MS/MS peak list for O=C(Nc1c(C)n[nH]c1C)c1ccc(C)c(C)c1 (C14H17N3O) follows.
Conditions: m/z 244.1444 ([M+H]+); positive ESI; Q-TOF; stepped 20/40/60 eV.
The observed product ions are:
<peaks>
77.0391|25.1
79.0548|20.6
95.0610|3.7
103.0547|15.0
105.0704|58.3
107.0857|4.0
110.0717|7.3
133.0654|84.5
138.0663|3.4
150.0916|2.2
226.1341|3.9
244.1446|100.0
</peaks>
CCS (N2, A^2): 168.4
